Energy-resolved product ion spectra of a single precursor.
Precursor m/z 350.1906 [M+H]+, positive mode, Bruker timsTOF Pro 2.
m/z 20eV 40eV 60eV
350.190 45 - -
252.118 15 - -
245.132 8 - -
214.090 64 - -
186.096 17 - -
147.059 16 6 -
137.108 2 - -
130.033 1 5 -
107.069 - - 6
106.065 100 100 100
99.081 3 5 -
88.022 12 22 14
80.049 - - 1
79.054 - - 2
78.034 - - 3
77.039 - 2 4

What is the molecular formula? C18H27N3O2S. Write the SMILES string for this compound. CN(CCc1ccncc1)C(=O)C1CSCN1C(=O)CC(C)(C)C.
